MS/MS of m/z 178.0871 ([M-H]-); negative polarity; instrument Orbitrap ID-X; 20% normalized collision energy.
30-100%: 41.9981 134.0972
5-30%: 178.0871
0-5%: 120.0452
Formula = C10H13NO2
Precursor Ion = C10H12NO2-
Fragments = 134.0972 C9H12N-, 120.0452 C7H6NO-
Rdbe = 5
Smiles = N#CC1(C(=O)O)CC2CCC1CC2
Name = 2-Cyanobicyclo[2.2.2]octane-2-carboxylic acid
